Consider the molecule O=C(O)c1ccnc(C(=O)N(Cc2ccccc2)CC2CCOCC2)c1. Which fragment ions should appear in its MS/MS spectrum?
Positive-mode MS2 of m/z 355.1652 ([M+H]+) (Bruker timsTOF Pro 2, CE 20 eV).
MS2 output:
DOMINANT [>30%] at m/z 355.167 [C20H23N2O4+], 91.055 [C7H7+].
INTERMEDIATE [5-30%] at m/z 337.155 [C20H21N2O3+], 309.160 [C19H21N2O2+], 168.080 [C12H10N+].
MINOR [<5%] at m/z 281.181, 263.103 [C13H15N2O4+], 176.121 [C12H16O+], 176.117.
